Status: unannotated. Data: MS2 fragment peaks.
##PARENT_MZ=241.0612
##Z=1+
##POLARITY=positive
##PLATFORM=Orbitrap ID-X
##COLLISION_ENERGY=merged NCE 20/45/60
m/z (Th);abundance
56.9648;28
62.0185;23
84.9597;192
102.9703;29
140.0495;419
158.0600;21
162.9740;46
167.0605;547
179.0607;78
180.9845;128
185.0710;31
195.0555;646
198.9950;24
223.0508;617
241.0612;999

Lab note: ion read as [M+H]+, so M = 241.0612 - 1.0073 = 240.0539 Da.
Accurate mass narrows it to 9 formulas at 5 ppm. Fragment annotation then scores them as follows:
C5H10ClFN6O2 +0.6 ppm, 46%
C6H14ClN4O2P -1.5 ppm, 22%
C13H8N2O3 +1.8 ppm, 83%
C8H11F3N2OS -2.1 ppm, 24%
A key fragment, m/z 167.0605, matches C11H7N2+ derived from C13H8N2O3 and has no counterpart in C5H10ClFN6O2.
Highest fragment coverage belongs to C13H8N2O3, which deviates by +1.8 ppm and has RDBE 11.
Peak-by-peak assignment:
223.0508 C13H7N2O2+, loss of water (H2O)
195.0555 C12H7N2O+, loss of formic acid (or H2O + CO) (CH2O2)
179.0607 C12H7N2+, loss of CH2O3
167.0605 C11H7N2+, loss of C2H2O3
Fragments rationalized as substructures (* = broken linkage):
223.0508 *C(=O)c1c[nH]c2c(ccc3cccnc32)c1=O
195.0555 *c1c[nH]c2c(ccc3cccnc32)c1=O
Which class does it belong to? Organoheterocyclic compounds > Phenanthrolines
The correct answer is 1,4-DPCA, C13H8N2O3, SMILES O=C(O)c1c[nH]c2c(ccc3cccnc32)c1=O.
